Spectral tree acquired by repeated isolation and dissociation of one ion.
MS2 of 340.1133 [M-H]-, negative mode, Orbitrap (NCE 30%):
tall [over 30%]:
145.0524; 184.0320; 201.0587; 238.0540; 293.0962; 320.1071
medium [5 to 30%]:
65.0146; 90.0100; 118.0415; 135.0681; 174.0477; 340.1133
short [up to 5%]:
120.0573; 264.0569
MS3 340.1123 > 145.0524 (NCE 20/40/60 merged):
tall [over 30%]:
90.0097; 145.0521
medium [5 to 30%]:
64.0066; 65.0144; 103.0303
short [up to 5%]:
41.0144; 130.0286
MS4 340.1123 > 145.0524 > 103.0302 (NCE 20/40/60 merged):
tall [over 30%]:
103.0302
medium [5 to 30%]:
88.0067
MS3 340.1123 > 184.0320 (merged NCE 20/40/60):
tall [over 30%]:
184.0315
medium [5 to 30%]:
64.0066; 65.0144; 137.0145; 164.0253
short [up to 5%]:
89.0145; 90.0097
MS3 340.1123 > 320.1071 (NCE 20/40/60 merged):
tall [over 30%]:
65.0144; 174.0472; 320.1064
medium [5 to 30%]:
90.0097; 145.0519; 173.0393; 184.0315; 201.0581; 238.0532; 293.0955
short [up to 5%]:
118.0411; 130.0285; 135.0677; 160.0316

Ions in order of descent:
C16H12F2N7- -(C6H9FN4)-> C10H3FN3-
C16H12F2N7- -(FH)-> C16H11FN7-
Formula	C16H13F2N7
Smiles	CCc1nn(-c2cc(Nc3c(F)cccc3F)ncn2)c(N)c1C#N
